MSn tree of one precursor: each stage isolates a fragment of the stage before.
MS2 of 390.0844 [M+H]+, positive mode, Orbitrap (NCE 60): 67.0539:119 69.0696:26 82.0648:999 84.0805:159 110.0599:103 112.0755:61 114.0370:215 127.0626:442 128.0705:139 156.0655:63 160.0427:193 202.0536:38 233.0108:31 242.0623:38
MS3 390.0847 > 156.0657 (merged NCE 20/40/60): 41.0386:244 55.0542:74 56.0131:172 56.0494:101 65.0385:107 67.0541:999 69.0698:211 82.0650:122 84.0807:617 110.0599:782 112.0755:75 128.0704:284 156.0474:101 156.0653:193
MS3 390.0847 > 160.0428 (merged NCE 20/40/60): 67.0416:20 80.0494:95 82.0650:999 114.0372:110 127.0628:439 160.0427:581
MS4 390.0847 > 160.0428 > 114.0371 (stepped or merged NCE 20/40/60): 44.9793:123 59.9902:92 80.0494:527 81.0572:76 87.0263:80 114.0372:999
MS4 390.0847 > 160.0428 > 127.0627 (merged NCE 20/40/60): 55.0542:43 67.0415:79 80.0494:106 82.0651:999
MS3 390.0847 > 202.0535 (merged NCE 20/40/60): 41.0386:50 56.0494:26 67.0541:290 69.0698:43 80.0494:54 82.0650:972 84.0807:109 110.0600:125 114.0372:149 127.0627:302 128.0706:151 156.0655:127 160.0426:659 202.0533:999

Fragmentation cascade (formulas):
C14H15F3N5O3S+ -(C7H5F3N4S)-> C7H10NO3+
1. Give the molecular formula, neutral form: C14H14F3N5O3S
2. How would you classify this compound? Organoheterocyclic compounds > Triazolopyridazines
3. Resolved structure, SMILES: O=C(O)C1CCN(C(=O)CSc2ccc3nnc(C(F)(F)F)n3n2)CC1
